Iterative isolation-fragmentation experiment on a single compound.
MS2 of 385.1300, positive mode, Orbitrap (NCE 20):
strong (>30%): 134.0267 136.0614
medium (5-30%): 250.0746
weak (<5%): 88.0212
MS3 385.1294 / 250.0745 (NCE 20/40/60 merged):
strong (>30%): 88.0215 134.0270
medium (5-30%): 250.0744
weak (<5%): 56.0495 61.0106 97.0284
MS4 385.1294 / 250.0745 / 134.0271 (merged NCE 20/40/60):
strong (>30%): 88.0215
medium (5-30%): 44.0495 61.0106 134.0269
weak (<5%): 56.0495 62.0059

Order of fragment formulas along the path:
C14H21N6O5S+, minus C5H5N5 gives C9H16NO5S+, minus C5H8O3 gives C4H8NO2S+
- Precursor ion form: [M+H]+
- What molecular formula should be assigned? C14H20N6O5S
- What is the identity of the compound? S-adenosylhomocysteine
- Proposed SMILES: Nc1ncnc2c1ncn2C1OC(CSCCC(N)C(=O)O)C(O)C1O
